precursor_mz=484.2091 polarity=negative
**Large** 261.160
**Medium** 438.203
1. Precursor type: [M+HCOO]-
2. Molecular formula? C24H29N3O5
3. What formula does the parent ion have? C25H30N3O7-
4. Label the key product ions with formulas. 438.203 C24H28N3O5-; 261.160 C15H21N2O2-
5. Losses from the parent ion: CH2O2 (formic acid from the adduct) to 438.203
6. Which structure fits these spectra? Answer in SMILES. COc1cccc(CNC(=O)C2(C)CCCN(C(=O)Nc3ccc4c(c3)OCCO4)C2)c1
7. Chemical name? N1-(2,3-DIHYDRO-1,4-BENZODIOXIN-6-YL)-N3-[(3-METHOXYPHENYL)METHYL]-3-METHYLPIPERIDINE-1,3-DICARBOXAMIDE
8. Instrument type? Orbitrap ID-X
9. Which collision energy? NCE 20%
